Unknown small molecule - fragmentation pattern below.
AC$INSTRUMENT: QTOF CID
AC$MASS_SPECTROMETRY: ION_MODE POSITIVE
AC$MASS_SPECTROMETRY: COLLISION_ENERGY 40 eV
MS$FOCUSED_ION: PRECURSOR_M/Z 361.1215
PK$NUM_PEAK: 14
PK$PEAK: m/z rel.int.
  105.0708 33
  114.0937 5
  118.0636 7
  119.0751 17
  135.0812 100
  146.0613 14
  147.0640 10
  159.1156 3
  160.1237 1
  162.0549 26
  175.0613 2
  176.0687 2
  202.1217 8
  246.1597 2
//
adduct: [M+H]+
neutral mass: 360.1144
formula: C18H20N2O4S
rdbe: 10
smiles: COc1ccc(CCNS(=O)(=O)c2ccc3c(c2)CCC(=O)N3)cc1
